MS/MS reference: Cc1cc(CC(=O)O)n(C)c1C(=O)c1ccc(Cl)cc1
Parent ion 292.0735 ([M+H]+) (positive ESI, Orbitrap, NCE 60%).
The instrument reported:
S, > 30 %: 129.0106 138.9949 139.0062
M, 5–30 %: 111.0000 111.0444
W, ≤ 5 %: 51.0230 75.0230 86.9997 93.0337 108.0810
